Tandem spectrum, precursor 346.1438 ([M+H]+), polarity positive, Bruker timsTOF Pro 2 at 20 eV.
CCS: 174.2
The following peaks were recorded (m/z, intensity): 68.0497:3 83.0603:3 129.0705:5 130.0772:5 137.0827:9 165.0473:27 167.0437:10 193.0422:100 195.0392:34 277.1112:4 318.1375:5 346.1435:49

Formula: C17H20ClN5O
Fragments: 277.1112 C15H18ClN2O+, 193.0422 C11H10ClO+, 165.0473 C10H10Cl+, 137.0827 C6H9N4+, 130.0772 C10H10+, 129.0705 C10H9+
Smiles: C1(Cc2ccccc2Cl)(C(=O)N2CC(N)C(n3ccnn3)C2)CC1
